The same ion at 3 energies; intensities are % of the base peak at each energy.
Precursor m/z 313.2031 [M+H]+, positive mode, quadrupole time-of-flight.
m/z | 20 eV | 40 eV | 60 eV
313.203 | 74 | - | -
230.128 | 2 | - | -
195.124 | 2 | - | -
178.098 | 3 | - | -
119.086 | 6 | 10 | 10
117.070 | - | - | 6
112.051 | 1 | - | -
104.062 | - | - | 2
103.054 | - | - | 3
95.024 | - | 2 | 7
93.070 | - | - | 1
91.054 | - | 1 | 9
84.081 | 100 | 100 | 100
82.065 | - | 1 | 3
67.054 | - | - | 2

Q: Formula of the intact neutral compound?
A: C18H24N4O
Q: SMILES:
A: Cc1ccccc1C(C)NC(=O)c1ccn(C2CCCNC2)n1
Q: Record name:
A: N-[1-(2-methylphenyl)ethyl]-1-(piperidin-3-yl)-1H-pyrazole-3-carboxamide
